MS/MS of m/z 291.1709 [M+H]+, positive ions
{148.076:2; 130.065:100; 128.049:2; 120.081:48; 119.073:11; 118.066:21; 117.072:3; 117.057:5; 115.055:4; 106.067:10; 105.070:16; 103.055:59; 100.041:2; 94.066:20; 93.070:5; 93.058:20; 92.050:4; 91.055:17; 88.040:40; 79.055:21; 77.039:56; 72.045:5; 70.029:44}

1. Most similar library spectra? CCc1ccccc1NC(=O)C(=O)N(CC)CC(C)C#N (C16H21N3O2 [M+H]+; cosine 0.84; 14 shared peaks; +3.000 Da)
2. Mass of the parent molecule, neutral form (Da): 290.1630
3. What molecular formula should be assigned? C16H22N2O3
4. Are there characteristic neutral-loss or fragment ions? 91.055 = benzyl/tropylium; 77.039 = phenyl
5. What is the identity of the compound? N-(2-ethylphenyl)-2-(5-methyl-1,4-oxazepan-4-yl)-2-oxoacetamide
6. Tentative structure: c1cccc(CC)c1NC(=O)C(=O)N1CCOCCC1C
7. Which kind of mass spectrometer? Bruker timsTOF Pro 2
8. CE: 60 eV
